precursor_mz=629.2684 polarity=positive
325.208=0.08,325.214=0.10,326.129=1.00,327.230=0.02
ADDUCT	[2M+Na]+
FORMULA	C16H18FN3O2
INSTRUMENT	Bruker timsTOF Pro 2
COLLISION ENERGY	40 eV
CCS	258.3
